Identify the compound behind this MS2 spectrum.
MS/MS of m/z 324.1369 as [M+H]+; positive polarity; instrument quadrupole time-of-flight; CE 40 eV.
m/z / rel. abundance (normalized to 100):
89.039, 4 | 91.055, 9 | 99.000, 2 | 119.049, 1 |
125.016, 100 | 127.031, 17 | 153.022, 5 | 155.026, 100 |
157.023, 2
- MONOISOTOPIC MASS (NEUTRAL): 323.1288
- Interpret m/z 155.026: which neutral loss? C9H15NO2
- Which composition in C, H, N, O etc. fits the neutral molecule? C17H22ClNO3
- Unsaturation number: 7
- List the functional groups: carboxylic acid; methoxy; tertiary amine; benzene ring; pyrrolidine; aryl chloride
- Assigned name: 1-[(5-chloro-2-methoxyphenyl)methyl]-octahydro-1H-indole-2-carboxylic acid
- Any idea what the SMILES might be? COc1ccc(Cl)cc1CN1C(C(=O)O)CC2CCCCC21
